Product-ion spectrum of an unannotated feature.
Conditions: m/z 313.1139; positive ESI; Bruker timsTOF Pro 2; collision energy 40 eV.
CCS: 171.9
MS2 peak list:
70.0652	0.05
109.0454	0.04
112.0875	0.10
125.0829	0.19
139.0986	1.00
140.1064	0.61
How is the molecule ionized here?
[M+H]+
What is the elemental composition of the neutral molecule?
C13H17FN4O2S
Which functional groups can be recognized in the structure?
aniline nitrogen; sulfonamide; benzene ring; aryl fluoride
Any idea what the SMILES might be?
Cc1cc(S(=O)(=O)Nc2nc(C(C)C)nn2C)ccc1F
